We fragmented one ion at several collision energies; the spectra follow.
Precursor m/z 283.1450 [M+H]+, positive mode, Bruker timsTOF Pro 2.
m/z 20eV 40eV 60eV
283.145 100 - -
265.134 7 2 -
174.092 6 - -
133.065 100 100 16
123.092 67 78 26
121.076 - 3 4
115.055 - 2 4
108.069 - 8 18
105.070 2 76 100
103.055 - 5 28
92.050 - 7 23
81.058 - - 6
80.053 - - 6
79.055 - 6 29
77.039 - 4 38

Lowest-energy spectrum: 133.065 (C9H9O+) on top. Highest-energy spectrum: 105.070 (C8H9+) on top.
Fragments: 133.065 C9H9O+; 123.092 C7H11N2+; 108.069 C6H8N2+; 105.070 C8H9+; 103.055 C8H7+; 92.050 C6H6N+; 79.055 C6H7+; 77.039 C6H5+
Formula: C17H18N2O2
Smiles: Cc1cccc(N(C)C(=O)C2CCOc3ccccc32)n1
